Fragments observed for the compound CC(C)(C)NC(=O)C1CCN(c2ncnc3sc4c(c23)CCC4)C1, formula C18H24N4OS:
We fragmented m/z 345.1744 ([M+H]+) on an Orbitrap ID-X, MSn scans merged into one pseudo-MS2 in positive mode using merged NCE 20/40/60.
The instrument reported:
MAJOR (> 30 %) | 254.0746 [C14H12N3S+]	239.0511	244.0902 [C13H14N3S+]	272.0852 [C14H14N3OS+]	175.0324 [C9H7N2S+]	345.1737 [C18H25N4OS+]	238.0433 [C13H8N3S+]	289.1118 [C14H17N4OS+]	98.0599 [C5H8NO+]
MODERATE (5–30 %) | 227.0638 [C13H11N2S+]	228.0590 [C12H10N3S+]	204.0589 [C10H10N3S+]
